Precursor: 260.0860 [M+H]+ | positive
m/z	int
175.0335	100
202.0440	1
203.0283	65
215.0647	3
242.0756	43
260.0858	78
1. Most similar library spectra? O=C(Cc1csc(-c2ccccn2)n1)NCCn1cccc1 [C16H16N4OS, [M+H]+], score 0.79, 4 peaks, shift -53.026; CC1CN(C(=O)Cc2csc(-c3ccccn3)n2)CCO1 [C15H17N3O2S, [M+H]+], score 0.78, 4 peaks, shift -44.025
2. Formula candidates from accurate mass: C8H16F2NO4P (+0.9 ppm), C13H13N3OS (+3.1 ppm), C10H11F6N (-3.3 ppm), C11H15FNO3P (+5.3 ppm), C8H19FNO3PS (-7.7 ppm); 26 CHNOPSFCl formulas within 10 ppm
3. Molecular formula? C13H13N3OS
4. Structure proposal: C=CCNC(=O)Cc1csc(-c2ccccn2)n1
5. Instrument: Bruker timsTOF Pro 2
6. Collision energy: 20 eV
7. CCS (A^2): 157.3
